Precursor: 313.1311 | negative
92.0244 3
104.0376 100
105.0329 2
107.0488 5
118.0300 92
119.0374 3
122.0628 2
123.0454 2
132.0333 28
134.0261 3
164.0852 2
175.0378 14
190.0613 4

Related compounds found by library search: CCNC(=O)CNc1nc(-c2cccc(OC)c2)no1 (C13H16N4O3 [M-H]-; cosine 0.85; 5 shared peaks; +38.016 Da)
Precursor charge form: [M-H]-
Which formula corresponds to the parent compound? C16H18N4O3
Give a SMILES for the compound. COc1cccc(-c2noc(NC3CC(=O)N(C4CC4)C3)n2)c1
MS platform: Bruker timsTOF Pro 2
Energy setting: 60 eV
CCS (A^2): 181.6
